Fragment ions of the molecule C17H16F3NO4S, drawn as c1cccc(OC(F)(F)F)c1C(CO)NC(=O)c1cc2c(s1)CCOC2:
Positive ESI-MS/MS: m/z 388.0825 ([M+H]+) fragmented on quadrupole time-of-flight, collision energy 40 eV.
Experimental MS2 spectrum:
major (above 30% of base peak): 167.017, 137.006 [C7H5OS+] | moderate (5-30%): 184.044, 91.055 [C7H7+] | minor (below 5%): 119.049 [C8H7O+], 111.027 [C6H7S+], 109.011
Ion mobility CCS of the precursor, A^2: 184.8
